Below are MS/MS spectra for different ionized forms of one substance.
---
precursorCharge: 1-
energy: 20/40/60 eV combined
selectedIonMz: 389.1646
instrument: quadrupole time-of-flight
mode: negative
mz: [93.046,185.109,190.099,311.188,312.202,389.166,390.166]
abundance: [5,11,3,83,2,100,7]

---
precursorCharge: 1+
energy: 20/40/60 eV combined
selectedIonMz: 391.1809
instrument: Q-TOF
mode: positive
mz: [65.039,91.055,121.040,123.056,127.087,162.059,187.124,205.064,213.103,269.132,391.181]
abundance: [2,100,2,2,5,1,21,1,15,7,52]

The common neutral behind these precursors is 390.1719 from 389.1646 as [M-H]-, 390.1736 from 391.1809 as [M+H]+.
1. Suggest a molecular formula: C19H26N4O3S
2. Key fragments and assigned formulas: from the [M+H]+ precursor, 213.103 C13H13N2O+, 187.124 C12H15N2+, 127.087 C6H11N2O+, 91.055 C7H7+
3. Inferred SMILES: C(=O)(NCC1CCCN1S(C)(=O)=O)c1cnn(Cc2ccccc2)c1CC
